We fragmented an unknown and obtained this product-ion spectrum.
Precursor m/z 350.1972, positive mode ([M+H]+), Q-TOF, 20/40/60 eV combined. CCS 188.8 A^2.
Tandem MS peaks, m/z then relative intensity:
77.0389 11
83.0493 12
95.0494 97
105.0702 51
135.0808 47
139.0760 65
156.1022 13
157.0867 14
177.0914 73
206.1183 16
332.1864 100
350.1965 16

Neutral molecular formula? C19H27NO5. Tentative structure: Cc1cccc(OCCC(=O)NCC(C(=O)O)C2CCOCC2)c1C.
